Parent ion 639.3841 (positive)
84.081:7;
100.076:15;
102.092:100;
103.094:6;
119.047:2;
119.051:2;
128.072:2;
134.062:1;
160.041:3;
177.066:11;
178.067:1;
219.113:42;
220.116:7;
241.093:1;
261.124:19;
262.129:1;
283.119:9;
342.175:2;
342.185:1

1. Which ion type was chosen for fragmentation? [2M+H]+
2. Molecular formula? C17H25N3O3
3. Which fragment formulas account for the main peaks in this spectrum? 261.124 C14H17N2O3+, 219.113 C12H15N2O2+, 102.092 C5H12NO+
4. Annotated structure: CC(C)NC(=O)c1cccc(CNC(=O)N2CCOC(C)C2)c1
5. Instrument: Bruker timsTOF Pro 2
6. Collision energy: 60 eV
7. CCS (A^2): 249.0
